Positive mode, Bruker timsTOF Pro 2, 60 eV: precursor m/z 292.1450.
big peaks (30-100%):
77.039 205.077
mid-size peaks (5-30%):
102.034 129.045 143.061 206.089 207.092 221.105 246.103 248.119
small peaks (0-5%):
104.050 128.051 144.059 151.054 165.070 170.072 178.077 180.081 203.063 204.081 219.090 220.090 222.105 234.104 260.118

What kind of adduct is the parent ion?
[M+H]+
Neutral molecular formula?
C18H17N3O
Report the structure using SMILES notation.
c1ccc(-c2nc(N3CCOCC3)nc3ccccc23)cc1
